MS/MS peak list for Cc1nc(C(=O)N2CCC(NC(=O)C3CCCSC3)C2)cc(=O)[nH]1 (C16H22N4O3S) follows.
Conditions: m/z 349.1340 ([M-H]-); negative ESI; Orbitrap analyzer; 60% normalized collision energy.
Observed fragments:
41.9981 22
68.0137 26
98.0606 6
101.0426 48
109.0403 100
144.0488 7
204.0772 54
221.1043 12
